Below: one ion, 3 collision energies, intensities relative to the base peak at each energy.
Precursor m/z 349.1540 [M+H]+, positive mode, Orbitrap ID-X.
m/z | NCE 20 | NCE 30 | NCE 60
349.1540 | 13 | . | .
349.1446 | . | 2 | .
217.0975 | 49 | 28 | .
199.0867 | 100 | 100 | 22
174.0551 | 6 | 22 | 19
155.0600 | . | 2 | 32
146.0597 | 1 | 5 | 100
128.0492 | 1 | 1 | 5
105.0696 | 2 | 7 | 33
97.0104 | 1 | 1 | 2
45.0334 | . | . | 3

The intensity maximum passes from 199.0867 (C12H11N2O+) at low energy to 146.0597 (C9H8NO+) at high energy.
{"fragments": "217.0975 C12H13N2O2+; 199.0867 C12H11N2O+; 174.0551 C10H8NO2+; 155.0600 C10H7N2+; 146.0597 C9H8NO+; 105.0696 C8H9+", "formula": "C21H20N2O3", "smiles": "Cc1ccc(CC(=O)OCCNC(=O)c2ccc3ccccc3n2)cc1"}
